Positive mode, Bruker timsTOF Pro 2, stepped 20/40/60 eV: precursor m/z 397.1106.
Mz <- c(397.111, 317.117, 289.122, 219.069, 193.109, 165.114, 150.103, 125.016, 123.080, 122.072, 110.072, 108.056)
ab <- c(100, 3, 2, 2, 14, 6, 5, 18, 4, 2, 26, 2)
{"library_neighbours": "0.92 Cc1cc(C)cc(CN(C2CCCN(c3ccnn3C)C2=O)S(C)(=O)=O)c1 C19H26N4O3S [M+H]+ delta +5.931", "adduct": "[M+H]+", "formula": "C17H21ClN4O3S", "precursor_ion": "C17H22ClN4O3S+", "fragments": "165.114 C8H13N4+, 150.103 C8H12N3+, 110.072 C5H8N3+", "smiles": "Cn1nccc1N1CCCC(N(Cc2ccc(Cl)cc2)S(C)(=O)=O)C1=O"}
